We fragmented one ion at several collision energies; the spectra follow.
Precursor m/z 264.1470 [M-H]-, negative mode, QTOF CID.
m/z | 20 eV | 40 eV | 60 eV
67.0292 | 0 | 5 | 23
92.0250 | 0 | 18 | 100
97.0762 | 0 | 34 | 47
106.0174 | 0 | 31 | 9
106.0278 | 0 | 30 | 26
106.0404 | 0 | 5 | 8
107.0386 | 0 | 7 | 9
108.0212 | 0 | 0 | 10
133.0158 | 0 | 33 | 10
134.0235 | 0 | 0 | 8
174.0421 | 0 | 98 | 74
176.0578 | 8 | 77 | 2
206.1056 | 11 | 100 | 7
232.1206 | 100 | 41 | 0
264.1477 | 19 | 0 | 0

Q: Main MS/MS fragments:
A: 232.1206 C11H14N5O-; 206.1056 C9H12N5O-; 176.0578 C7H6N5O-; 174.0421 C7H4N5O-; 133.0158 C5HN4O-
Q: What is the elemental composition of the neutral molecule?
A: C12H19N5O2
Q: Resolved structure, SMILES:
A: c12[nH]ncc1c(=O)nc(N(CCOC)CC(C)C)[nH]2
Q: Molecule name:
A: 6-[(2-methoxyethyl)(2-methylpropyl)amino]-1H,4H,7H-pyrazolo[3,4-d]pyrimidin-4-one
